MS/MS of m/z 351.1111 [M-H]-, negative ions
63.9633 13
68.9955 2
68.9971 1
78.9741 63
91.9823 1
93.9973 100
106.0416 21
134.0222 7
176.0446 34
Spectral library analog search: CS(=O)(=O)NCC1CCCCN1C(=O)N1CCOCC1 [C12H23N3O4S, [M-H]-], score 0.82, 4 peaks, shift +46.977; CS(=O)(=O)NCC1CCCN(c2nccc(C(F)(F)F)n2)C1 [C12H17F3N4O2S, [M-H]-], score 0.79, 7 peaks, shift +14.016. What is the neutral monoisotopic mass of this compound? 352.1181. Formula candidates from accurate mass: C12H22Cl2N6O2 (+0.7 ppm), C13H19F3N4O2S (+0.8 ppm), C14H20F3N2O3P (+5.7 ppm), C20H20ClF3 (-6.2 ppm), C11H23ClF2N2O6 (-8.2 ppm); 90 CHNOPSFCl formulas within 10 ppm. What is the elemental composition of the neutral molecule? C13H19F3N4O2S. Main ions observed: 176.0446 C6H5F3N3-, 106.0416 C5H4N3-, 93.9973 CH4NO2S-, 78.9741 HNO2S-, 63.9633 O2S-. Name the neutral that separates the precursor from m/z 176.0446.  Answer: C7H13NO2S. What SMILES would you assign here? Cc1cc(C(F)(F)F)nc(N2CCC(CNS(C)(=O)=O)CC2)n1. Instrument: Bruker timsTOF Pro 2. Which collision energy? 60 eV. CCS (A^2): 187.3.
